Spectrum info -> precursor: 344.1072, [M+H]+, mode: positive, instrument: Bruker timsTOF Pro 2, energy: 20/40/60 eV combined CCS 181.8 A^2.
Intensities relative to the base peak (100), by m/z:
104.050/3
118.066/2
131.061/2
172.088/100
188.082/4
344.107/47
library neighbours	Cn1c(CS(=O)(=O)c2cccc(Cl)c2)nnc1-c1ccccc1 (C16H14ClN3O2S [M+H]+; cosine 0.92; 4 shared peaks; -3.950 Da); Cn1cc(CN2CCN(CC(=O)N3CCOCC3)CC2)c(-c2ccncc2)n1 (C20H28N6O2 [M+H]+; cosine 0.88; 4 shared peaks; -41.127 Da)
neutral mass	343.0991
formula	C17H17N3O3S
fragments	172.088 C10H10N3+
smiles	COc1ccc(S(=O)(=O)Cc2nnc(-c3ccccc3)n2C)cc1
